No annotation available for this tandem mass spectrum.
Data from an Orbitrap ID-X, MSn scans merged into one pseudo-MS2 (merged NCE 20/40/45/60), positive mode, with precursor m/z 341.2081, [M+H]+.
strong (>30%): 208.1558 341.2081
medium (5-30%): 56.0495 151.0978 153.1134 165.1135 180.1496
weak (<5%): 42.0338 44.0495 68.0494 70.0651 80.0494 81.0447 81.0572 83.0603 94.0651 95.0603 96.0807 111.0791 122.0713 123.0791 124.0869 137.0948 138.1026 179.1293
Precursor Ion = C18H25N6O+
Fragments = 208.1558 C10H18N5+; 165.1135 C8H13N4+; 151.0978 C7H11N4+
Formula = C18H24N6O
Groups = urea; benzene ring; piperazine
Smiles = Cc1cccc(NC(=O)N2CCN(c3cnnc(N(C)C)c3)CC2)c1
